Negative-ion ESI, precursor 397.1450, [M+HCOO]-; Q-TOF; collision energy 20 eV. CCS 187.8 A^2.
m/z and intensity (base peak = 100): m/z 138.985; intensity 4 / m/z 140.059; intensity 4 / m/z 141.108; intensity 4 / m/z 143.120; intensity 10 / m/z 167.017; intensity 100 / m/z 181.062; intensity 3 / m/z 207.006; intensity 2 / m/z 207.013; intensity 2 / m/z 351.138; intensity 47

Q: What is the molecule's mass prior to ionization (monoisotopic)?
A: 352.1457
Q: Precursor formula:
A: C18H25N2O6S-
Q: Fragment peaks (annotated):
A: 351.138 C17H23N2O4S-, 167.017 C8H7O2S-, 143.120 C7H15N2O-, 140.059 C6H8N2O2-, 138.985 C6H3O2S-
Q: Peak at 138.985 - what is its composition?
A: C6H3O2S-
Q: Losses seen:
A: CH2O2 (formic acid from the adduct) to 351.138
Q: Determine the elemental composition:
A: C17H24N2O4S
Q: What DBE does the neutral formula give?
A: 7
Q: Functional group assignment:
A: amide, thioether, benzene ring
Q: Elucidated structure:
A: CCN(CC(=O)NC(C)C)C(=O)CSc1ccc2c(c1)OCCO2
